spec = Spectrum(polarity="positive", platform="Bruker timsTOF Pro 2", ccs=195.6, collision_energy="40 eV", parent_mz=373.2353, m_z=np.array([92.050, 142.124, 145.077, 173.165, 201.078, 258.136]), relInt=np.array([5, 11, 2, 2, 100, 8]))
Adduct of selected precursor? [M+H]+
Molecular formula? C19H28N6O2
Annotation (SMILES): c1(-n2nccc2NC(=O)N(C)CCN2CC(C)OC(C)C2)cc(C)ccn1
